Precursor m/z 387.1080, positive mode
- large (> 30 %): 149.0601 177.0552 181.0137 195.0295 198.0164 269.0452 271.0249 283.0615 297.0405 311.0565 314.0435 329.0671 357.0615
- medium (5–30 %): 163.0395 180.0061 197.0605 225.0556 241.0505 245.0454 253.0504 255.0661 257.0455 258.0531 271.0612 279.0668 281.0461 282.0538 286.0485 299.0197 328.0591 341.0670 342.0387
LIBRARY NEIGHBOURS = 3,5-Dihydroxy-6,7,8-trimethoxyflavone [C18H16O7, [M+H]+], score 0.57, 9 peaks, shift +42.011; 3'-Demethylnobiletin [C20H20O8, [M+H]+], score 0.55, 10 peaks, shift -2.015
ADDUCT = [M+H]+
FORMULA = C20H18O8
PRECURSOR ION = C20H19O8+
NP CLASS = Shikimates and Phenylpropanoids / Isoflavonoids
SMILES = COc1cc(-c2coc3cc4c(c(OC)c3c2=O)OCO4)cc(OC)c1OC
NAME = Irisflorentin
MAIN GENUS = Iris
INSTRUMENT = Orbitrap ID-X
COLLISION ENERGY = NCE 60%
